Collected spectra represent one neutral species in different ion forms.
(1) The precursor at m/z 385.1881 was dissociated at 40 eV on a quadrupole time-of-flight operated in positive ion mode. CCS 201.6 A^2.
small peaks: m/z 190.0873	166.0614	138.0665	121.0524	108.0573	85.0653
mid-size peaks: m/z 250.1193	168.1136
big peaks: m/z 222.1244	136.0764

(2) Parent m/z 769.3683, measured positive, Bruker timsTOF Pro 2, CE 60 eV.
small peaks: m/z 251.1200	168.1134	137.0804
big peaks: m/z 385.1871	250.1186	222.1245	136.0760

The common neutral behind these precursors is 384.1808 from 385.1881 as [M+H]+, 384.1805 from 769.3683 as [2M+H]+.
- Identify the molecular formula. C20H24N4O4
- Peak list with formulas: from the [2M+H]+ precursor, 385.1871 C20H25N4O4+, 250.1186 C12H16N3O3+, 222.1245 C11H16N3O2+, 168.1134 C8H14N3O+, 136.0760 C8H10NO+
- Enter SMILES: COc1ccc(N2CC(C(=O)Nc3cnn(CC4CCCO4)c3)CC2=O)cc1
- So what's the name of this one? 1-(4-methoxyphenyl)-5-oxo-N-{1-[(oxolan-2-yl)methyl]-1H-pyrazol-4-yl}pyrrolidine-3-carboxamide
